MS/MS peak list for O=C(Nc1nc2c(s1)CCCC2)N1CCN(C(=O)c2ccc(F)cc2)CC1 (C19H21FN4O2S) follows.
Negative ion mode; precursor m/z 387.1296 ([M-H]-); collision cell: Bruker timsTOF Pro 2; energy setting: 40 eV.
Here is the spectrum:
strong (>30%): 207.0946 138.0369
medium (5-30%): 95.0306 111.0563
weak (<5%): 153.0495
CCS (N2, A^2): 203.5
